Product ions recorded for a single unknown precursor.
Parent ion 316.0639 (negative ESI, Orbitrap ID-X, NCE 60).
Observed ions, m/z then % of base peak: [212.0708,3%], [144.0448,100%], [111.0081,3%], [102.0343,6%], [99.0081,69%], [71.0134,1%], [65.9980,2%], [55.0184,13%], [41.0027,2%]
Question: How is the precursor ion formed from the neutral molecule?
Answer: [M-H]-
Question: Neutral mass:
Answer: 317.0722
Question: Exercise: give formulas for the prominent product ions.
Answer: 212.0708 C13H10NO2-; 144.0448 C9H6NO-; 99.0081 C4H3O3-; 55.0184 C3H3O-
Question: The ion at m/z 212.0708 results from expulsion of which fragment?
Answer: C3H4O2S
Question: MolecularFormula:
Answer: C16H15NO4S
Question: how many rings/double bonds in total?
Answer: 10
Question: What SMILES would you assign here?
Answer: O=C(O)CC1CC(C(=O)c2ccccc2)=C2SCCN2C1=O
